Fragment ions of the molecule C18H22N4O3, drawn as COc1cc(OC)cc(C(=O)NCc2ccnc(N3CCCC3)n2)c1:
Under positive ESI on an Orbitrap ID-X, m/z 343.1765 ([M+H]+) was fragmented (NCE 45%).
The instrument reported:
57.0696:28 "C4H9+"
122.0359:5
137.0594:13 "C8H9O2+"
155.0699:18
162.1020:5 "C9H12N3+"
165.0544:100 "C9H9O3+"
178.1212:37 "C9H14N4+"
325.1664:10 "C18H21N4O2+"
